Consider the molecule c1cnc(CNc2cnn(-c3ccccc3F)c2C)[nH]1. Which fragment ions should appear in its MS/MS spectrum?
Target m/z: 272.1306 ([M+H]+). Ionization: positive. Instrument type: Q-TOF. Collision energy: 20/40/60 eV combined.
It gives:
MZ=192.094|INT=1.00 [C10H11FN3+],MZ=81.045|INT=0.38 [C4H5N2+],MZ=175.067|INT=0.26 [C10H8FN2+],MZ=136.056|INT=0.17,MZ=148.057|INT=0.11,MZ=204.094|INT=0.09 [C11H11FN3+],MZ=95.030|INT=0.07 [C6H4F+],MZ=122.040|INT=0.07,MZ=69.045|INT=0.05 [C3H5N2+],MZ=128.051|INT=0.04,
MZ=272.133|INT=0.03 [C14H15FN5+],MZ=172.087|INT=0.03 [C10H10N3+],MZ=191.086|INT=0.03 [C10H10FN3+],MZ=155.061|INT=0.03 [C10H7N2+],MZ=75.023|INT=0.02 [C6H3+],MZ=163.068|INT=0.02 [C9H8FN2+]
Collision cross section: 163.0
